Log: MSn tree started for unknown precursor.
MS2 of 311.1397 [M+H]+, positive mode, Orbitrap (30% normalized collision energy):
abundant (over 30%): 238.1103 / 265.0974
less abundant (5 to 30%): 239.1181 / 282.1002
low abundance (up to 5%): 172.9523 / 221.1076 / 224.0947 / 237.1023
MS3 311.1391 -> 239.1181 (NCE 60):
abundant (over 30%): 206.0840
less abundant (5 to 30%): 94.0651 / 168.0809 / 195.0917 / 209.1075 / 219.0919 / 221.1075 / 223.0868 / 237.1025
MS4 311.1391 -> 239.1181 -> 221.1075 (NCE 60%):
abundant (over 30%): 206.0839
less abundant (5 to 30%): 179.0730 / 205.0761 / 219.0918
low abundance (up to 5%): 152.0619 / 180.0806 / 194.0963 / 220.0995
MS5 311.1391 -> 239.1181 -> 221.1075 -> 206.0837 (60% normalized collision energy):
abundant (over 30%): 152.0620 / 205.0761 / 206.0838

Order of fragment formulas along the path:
C18H19N2O3+ -(C3H4O2)-> C15H15N2O+ -(H2O)-> C15H13N2+ -(CH3)-> C14H10N2+
FORMULA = C18H18N2O3
NAME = VEGF Receptor 2 Kinase Inhibitor I
SMILES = CCOC(=O)c1c(C)[nH]c(C=C2C(=O)Nc3ccccc32)c1C
